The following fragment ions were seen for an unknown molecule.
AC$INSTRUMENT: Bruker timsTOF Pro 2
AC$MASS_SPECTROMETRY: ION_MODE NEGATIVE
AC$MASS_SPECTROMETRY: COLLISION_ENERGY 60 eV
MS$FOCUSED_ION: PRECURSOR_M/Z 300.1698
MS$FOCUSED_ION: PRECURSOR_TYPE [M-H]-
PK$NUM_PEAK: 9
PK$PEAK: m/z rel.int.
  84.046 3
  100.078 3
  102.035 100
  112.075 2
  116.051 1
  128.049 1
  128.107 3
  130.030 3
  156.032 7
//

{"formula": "C17H23N3O2", "smiles": "CC(NC(=O)N1CCCC(C)(O)CC1)c1cccc(C#N)c1"}
